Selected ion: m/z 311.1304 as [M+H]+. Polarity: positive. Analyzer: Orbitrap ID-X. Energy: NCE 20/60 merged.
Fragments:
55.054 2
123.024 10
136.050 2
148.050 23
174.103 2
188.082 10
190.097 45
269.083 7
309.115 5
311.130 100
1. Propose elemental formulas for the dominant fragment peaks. 269.083 C14H10FN4O+, 148.050 C7H6N3O+
2. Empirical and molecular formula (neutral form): C17H15FN4O
3. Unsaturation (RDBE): 12
4. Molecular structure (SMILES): Fc1ccccc1-c1nc(-c2ccnc(N3CCCC3)c2)no1
5. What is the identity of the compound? 4-[5-(2-FLUOROPHENYL)-1,2,4-OXADIAZOL-3-YL]-2-(PYRROLIDIN-1-YL)PYRIDINE
